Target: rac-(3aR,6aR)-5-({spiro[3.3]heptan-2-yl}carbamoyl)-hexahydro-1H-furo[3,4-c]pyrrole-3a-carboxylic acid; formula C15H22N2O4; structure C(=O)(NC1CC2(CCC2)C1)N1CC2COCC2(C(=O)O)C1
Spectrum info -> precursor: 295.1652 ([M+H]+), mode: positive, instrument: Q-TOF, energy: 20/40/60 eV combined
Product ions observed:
mass: 295.1659 277.1553 201.0880 184.0612 158.0819 140.0714 112.0765 111.0447 95.0861 94.0656 83.0495 82.0656
Intensity: 51 4 8 8 100 41 10 15 6 3 7 4
ion: [C15H23N2O4+] [C15H21N2O3+] [C8H13N2O4+] [C8H10NO4+] [C7H12NO3+] [C7H10NO2+] [C6H10NO+] [C6H7O2+] [C7H11+] [C6H8N+] [C5H7O+] [C5H8N+]
